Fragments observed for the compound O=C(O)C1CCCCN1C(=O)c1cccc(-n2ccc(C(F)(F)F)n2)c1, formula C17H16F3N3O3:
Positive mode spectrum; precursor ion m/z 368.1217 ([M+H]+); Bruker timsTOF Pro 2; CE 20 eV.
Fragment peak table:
strong (>30%): 239.0431 322.1167
medium (5-30%): 84.0820 350.1121 368.1229
